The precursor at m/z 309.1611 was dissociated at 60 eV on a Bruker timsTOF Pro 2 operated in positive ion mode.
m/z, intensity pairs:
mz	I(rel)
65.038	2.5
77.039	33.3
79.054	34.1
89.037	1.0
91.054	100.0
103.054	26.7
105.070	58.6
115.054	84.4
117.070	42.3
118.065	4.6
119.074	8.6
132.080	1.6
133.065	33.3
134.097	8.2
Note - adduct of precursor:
[M+H]+
Deduce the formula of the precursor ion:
C19H21N2O2+
Which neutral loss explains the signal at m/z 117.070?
C10H12N2O2
Key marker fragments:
91.054 = benzyl/tropylium; 77.039 = phenyl
Which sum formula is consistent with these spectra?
C19H20N2O2
Connectivity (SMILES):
O=C(NC1CC1c1ccccc1)NC1c2ccccc2CC1O
